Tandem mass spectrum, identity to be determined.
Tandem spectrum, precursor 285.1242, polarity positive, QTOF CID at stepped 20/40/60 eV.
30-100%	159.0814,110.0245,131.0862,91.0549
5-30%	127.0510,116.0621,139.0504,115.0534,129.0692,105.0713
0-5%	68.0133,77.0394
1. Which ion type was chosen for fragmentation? [M+H-H2O]+
2. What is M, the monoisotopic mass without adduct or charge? 302.1267
3. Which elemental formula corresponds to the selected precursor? C16H17N2O3+
4. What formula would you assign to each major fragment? 159.0814 C11H11O+, 139.0504 C6H7N2O2+, 131.0862 C10H11+, 127.0510 C5H7N2O2+, 116.0621 C9H8+, 115.0534 C9H7+, 110.0245 C5H4NO2+, 91.0549 C7H7+
5. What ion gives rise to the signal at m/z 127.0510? C5H7N2O2+
6. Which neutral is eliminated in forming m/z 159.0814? C5H6N2O2
7. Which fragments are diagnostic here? 91.0549 = benzyl/tropylium, 77.0394 = phenyl
8. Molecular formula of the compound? C16H18N2O4
9. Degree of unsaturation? 9
10. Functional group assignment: carboxylic acid, amide, benzene ring
11. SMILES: Cc1ccccc1CC(CNC(=O)c1ncoc1C)C(=O)O
